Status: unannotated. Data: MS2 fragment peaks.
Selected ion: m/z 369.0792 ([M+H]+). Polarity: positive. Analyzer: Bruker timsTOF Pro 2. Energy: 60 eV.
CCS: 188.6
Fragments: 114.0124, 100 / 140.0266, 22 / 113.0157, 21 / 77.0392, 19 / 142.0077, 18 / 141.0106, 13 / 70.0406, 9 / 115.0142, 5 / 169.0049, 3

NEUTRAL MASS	368.0710
PRECURSOR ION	C15H18ClN4O3S+
FRAGMENTS	169.0049 C8H6ClO2+, 142.0077 C4H4N3OS+, 141.0106 C7H6ClO+, 140.0266 C7H7ClN+, 114.0124 C3H4N3S+, 113.0157 C6H6Cl+, 77.0392 C6H5+, 70.0406 C2H4N3+
DIAGNOSTIC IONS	77.0392 = phenyl
FORMULA	C15H17ClN4O3S
RDBE	9
GROUPS	carboxylic acid, amide, thioether, benzene ring, aryl chloride
SMILES	CC(C)n1cnnc1SCC(=O)NC(C(=O)O)c1ccc(Cl)cc1
